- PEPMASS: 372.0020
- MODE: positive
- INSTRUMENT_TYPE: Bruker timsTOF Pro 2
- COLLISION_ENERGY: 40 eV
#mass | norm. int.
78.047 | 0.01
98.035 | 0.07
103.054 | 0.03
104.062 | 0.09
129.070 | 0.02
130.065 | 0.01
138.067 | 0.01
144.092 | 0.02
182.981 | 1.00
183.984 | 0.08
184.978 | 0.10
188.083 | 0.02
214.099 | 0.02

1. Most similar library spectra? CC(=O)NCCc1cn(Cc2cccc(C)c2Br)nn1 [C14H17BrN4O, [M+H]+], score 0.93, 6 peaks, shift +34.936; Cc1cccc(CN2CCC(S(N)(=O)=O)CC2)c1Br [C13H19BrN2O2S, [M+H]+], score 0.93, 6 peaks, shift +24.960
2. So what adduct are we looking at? [M+H]+
3. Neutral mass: 370.9939
4. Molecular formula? C13H14BrN3O3S
5. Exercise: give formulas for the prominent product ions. 182.981 C8H8Br+, 104.062 C8H8+, 98.035 C3H4N3O+
6. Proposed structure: O=c1[nH]nc(S(=O)(=O)Cc2ccc(Br)cc2C)n1CC=C
